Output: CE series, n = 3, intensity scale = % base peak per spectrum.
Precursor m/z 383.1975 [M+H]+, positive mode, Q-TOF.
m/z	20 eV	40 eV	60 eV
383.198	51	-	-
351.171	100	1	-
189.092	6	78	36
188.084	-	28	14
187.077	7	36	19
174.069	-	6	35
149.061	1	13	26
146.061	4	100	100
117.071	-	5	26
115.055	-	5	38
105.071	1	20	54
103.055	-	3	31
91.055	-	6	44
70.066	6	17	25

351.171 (C21H23N2O3+) is most intense at low collision energy but is overtaken by 146.061 (C9H8NO+) at high collision energy.
{"fragments": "351.171 C21H23N2O3+, 189.092 C12H13O2+, 188.084 C12H12O2+, 187.077 C12H11O2+, 174.069 C11H10O2+, 149.061 C9H9O2+, 146.061 C9H8NO+, 117.071 C9H9+", "formula": "C22H26N2O4", "name": "2-(2,3-dihydro-1,4-benzodioxin-5-yl)-N-{[3-(methoxymethyl)phenyl]methyl}pyrrolidine-1-carboxamide", "smiles": "C1COc2c(cccc2C2CCCN2C(=O)NCc2cccc(COC)c2)O1"}
